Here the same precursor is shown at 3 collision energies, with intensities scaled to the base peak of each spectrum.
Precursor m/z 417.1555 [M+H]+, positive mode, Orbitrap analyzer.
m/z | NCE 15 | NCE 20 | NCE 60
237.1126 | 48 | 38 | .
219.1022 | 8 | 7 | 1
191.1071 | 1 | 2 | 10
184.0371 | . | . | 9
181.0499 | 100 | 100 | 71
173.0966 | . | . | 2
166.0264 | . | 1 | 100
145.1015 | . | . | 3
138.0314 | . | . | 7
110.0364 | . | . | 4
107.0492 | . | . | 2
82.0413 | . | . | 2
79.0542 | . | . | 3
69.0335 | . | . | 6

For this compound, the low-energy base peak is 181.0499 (C9H9O4+) and the high-energy base peak is 166.0264 (C8H6O4+).
Question: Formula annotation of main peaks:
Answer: 237.1126 C13H17O4+; 191.1071 C12H15O2+; 181.0499 C9H9O4+; 166.0264 C8H6O4+
Question: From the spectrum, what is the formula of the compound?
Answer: C22H24O8
Question: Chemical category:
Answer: Azaphilones
Question: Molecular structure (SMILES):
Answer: C12=C(C=C(C=CC)OC1)CC(OC(=O)c1c(O)cc(OC)c(O)c1C)C(C)(O)C2=O
